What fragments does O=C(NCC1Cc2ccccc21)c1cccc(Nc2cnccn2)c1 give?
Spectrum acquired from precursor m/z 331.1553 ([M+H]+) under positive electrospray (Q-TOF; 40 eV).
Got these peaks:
91.055=60 115.055=200 117.071=336 143.061=165 169.064=39 170.072=999 198.067=303
